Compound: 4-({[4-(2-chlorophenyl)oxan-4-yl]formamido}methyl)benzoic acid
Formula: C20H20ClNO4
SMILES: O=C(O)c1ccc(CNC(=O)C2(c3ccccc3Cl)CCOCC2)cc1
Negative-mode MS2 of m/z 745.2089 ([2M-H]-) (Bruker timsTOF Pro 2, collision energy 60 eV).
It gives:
372.100 [100][C20H19ClNO4-] 328.112 [19][C19H19ClNO2-] 195.058 [10][C11H12ClO-] 292.134 [9][C19H18NO2-] 284.085 [7][C17H15ClNO-]
264.102 [6][C17H14NO2-]
